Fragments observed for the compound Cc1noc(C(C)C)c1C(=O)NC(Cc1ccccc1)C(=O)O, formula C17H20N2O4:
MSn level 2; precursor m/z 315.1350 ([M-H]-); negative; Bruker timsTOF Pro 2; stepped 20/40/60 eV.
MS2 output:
0-5%: 116.051 [C8H6N-] 126.093 [C7H12NO-] 83.050 111.045 165.067 [C8H9N2O2-]
5-30%: 271.145 [C16H19N2O2-] 118.066 [C8H8N-] 124.077 [C7H10NO-] 179.083 [C9H11N2O2-] 167.083 [C8H11N2O2-] 147.045 [C9H7O2-]
30-100%: 315.135 [C17H19N2O4-]
CCS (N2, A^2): 174.1
